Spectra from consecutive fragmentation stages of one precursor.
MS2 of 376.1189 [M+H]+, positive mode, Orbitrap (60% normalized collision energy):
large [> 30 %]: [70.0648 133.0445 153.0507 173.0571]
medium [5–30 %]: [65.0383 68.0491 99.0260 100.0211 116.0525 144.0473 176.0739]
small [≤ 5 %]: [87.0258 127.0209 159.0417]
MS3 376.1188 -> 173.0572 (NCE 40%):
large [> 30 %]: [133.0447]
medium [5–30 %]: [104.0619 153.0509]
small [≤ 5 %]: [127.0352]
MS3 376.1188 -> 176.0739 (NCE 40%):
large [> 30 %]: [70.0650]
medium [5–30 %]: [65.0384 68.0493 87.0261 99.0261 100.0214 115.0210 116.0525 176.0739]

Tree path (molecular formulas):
C17H21F3NO3S+ -(C8H13NO3S)-> C9H8F3+
C17H21F3NO3S+ -(C10H7F3O)-> C7H14NO2S+
Give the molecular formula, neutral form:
C17H20F3NO3S
Putative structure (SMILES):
COC(=O)CSC1CCN(C(=O)CCc2ccc(C(F)(F)F)cc2)C1
